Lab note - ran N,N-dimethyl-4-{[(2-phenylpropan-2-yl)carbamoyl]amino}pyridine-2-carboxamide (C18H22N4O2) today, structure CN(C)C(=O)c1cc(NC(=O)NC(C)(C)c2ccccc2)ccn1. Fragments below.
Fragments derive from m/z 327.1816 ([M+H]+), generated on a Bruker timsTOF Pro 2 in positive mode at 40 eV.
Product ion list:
INTENSE [30-100%]: m/z 93.045 [C5H5N2+] 121.040 [C6H5N2O+] 166.098 [C8H12N3O+]
MODERATE [5-30%]: m/z 111.056 119.025 [C6H3N2O+] 119.086 [C9H11+] 192.078 [C9H10N3O2+]
FAINT [0-5%]: m/z 147.020 [C7H3N2O2+]
Collision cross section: 180.3
